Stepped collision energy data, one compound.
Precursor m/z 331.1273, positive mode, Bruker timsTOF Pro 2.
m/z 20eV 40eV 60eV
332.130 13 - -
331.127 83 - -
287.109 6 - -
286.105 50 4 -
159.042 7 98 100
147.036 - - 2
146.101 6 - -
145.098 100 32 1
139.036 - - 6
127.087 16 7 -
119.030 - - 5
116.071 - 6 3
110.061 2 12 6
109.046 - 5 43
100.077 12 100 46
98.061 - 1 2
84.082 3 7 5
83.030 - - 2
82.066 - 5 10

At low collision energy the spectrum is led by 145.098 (C6H13N2O2+); at high energy, 159.042 (C8H6F3+) takes over.
Question: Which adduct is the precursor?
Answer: [M+H]+
Question: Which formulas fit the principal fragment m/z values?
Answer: 286.105 C14H15F3NO2+, 159.042 C8H6F3+, 145.098 C6H13N2O2+, 127.087 C6H11N2O+, 100.077 C5H10NO+, 82.066 C5H8N+
Question: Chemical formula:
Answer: C15H17F3N2O3
Question: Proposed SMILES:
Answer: NC(=O)C1(O)CCCN(C(=O)Cc2ccc(C(F)(F)F)cc2)C1
Question: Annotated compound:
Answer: 3-hydroxy-1-{2-[4-(trifluoromethyl)phenyl]acetyl}piperidine-3-carboxamide
